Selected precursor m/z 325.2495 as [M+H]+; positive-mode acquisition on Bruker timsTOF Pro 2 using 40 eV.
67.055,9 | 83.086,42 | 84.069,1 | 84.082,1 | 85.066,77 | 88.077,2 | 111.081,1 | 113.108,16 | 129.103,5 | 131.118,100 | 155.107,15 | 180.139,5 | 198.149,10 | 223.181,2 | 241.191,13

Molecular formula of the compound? C18H32N2O3
Interpreted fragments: 241.191 C13H25N2O2+; 198.149 C11H20NO2+; 155.107 C9H15O2+; 131.118 C6H15N2O+; 113.108 C6H13N2+; 85.066 C5H9O+; 83.086 C6H11+; 67.055 C5H7+
Give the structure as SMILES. O(CCN1CCN(C(=O)C2CCCCC2)CC1)C1CCCCO1
